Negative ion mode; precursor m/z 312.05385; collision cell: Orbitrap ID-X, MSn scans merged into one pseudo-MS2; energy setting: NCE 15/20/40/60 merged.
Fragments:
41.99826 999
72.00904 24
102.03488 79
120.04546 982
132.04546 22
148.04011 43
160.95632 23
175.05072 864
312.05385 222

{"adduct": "[M-H]-", "neutral_mass": "313.0618", "precursor_ion": "C16H11ClN3O2-", "fragments": "120.04546 C7H6NO-, 102.03488 C7H4N-, 41.99826 CNO-", "diagnostic_ions": "41.99826 = cyanate", "formula": "C16H12ClN3O2", "rdbe": "12", "groups": "amide; benzene ring; aryl chloride", "smiles": "O=C(NCc1nc(-c2ccc(Cl)cc2)no1)c1ccccc1"}
